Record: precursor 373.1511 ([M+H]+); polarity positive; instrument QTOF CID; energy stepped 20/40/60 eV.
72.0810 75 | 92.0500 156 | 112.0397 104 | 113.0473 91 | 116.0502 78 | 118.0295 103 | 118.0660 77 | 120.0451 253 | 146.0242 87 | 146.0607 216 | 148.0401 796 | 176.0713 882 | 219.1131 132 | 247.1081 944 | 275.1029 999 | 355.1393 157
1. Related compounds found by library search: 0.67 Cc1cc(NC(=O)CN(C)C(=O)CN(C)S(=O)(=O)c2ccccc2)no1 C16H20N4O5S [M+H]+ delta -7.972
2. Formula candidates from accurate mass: C18H20N4O5 (+1.2 ppm), C14H25FO10 (+1.7 ppm), C15H21FN4O6 (-1.9 ppm), C13H29ClN4O2S2 (+4.8 ppm), C18H21ClN6O (-7.3 ppm); 101 CHNOPSFCl formulas within 10 ppm
3. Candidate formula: C18H20N4O5
4. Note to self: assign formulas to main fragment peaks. 275.1029 C14H15N2O4+; 247.1081 C13H15N2O3+; 176.0713 C10H10NO2+; 148.0401 C8H6NO2+; 120.0451 C7H6NO+
5. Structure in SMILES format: CCOc1cc(C#N)ccc1OCC(=O)N(C)CC(=O)Nc1cc(C)on1
